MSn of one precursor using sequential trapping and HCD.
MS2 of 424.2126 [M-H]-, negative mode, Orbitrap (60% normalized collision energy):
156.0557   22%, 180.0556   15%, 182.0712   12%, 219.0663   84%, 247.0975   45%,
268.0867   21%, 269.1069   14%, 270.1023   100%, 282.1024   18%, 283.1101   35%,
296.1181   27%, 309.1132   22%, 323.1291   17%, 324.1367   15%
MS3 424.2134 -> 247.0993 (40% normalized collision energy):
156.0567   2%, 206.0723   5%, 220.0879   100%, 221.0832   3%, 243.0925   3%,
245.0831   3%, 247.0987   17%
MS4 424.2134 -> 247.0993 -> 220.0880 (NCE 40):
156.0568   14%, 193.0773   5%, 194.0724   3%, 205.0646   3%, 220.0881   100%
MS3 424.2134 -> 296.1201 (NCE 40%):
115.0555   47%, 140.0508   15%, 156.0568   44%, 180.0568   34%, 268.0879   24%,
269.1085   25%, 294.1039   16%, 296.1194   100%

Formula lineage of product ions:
C26H26N5O- -(C11H15NO)-> C15H11N4- -(CHN)-> C14H10N3-
C26H26N5O- -(C6H12N2O)-> C20H14N3-
Top-ranked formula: C26H27N5O. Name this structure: 2-benzyl-3-methyl-1-{[2-(morpholin-4-yl)ethyl]amino}pyrido[1,2-a]benzimidazole-4-carbonitrile. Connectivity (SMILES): Cc1c(Cc2ccccc2)c(NCCN2CCOCC2)n2c(nc3ccccc32)c1C#N.
